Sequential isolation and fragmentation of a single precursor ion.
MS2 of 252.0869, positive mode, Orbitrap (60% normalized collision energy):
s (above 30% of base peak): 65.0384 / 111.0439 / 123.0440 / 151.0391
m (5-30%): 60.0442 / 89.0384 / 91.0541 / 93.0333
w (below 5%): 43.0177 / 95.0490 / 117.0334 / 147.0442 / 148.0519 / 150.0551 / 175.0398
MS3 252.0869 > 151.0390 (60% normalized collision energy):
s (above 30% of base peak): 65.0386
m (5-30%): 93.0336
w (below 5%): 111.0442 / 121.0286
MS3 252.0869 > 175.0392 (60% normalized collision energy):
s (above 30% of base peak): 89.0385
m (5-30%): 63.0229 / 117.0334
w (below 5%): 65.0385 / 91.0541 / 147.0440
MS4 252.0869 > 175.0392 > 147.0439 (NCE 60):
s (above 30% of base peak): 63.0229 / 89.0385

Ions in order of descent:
C12H14NO5+ -(C4H7NO2)-> C8H7O3+
C12H14NO5+ -(C2H7NO2)-> C10H7O3+ -(CO)-> C9H7O2+
- The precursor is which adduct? [M+H]+
- Give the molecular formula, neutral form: C12H13NO5
- What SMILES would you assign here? CC(=O)NC(CC(=O)O)c1ccc2c(c1)OCO2
